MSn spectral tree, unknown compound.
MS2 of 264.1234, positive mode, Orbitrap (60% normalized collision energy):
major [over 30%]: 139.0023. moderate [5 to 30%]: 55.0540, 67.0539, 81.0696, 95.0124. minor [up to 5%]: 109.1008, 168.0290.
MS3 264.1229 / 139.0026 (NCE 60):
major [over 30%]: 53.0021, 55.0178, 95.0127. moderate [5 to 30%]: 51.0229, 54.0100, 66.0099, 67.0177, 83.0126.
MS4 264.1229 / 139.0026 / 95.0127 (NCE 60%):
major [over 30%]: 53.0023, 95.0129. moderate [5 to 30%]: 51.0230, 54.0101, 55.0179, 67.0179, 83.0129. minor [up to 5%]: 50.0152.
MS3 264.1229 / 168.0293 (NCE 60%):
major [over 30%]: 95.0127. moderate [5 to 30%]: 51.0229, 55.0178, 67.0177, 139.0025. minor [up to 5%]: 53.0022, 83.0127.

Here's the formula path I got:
C14H18NO4+, minus C8H15N gives C6H3O4+, minus CO2 gives C5H3O2+
C14H18NO4+, minus C7H12 gives C7H6NO4+
{"adduct": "[M+H]+", "formula": "C14H17NO4", "smiles": "O=C(O)c1ccc(C(=O)N2CC3CCCCC3C2)o1"}
